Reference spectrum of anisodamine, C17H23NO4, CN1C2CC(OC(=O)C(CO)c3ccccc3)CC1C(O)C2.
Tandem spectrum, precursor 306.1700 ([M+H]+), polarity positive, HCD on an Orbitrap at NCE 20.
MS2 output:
dominant (> 30 %): 306.1705 [C17H24NO4+] | intermediate (5–30 %): 140.1067 [C8H14NO+] | minor (≤ 5 %): 86.0960 [C5H12N+], 122.0960 [C8H12N+]
